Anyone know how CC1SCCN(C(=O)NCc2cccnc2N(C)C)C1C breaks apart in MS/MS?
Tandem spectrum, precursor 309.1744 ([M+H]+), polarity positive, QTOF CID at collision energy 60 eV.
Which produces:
strong (>30%): 92.050 135.092
medium (5-30%): 65.039 80.050 87.026 94.066 108.068 123.092
